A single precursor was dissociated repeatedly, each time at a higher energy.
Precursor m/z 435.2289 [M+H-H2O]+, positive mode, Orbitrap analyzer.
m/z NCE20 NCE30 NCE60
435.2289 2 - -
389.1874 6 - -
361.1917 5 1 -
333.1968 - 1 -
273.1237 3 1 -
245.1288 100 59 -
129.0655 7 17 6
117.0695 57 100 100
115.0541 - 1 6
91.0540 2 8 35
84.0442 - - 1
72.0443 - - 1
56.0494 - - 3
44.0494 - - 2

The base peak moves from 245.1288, C14H17N2O2+, at the lowest energy to 117.0695, C9H9+, at the highest.
FRAGMENTS: 245.1288 C14H17N2O2+, 129.0655 C5H9N2O2+, 117.0695 C9H9+, 91.0540 C7H7+
FORMULA: C26H32N2O5
SMILES: CCOC(=O)C(CCc1ccccc1)NC(C)C(=O)N(CC(=O)O)C1Cc2ccccc2C1
NAME: Delapril
